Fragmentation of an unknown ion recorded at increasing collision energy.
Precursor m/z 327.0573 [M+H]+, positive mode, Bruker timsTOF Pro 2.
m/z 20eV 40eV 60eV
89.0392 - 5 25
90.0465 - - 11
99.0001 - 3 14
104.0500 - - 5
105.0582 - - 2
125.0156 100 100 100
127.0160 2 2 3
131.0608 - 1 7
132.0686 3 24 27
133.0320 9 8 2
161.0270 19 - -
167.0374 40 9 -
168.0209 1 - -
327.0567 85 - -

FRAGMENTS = 167.0374 C8H8ClN2+; 132.0686 C8H8N2+; 125.0156 C7H6Cl+; 90.0465 C7H6+; 89.0392 C7H5+
FORMULA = C14H15ClN2O3S
SMILES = Clc1ccccc1Cc1noc(CC2CCS(=O)(=O)C2)n1
NAME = 3-({3-[(2-chlorophenyl)methyl]-1,2,4-oxadiazol-5-yl}methyl)-1lambda6-thiolane-1,1-dione
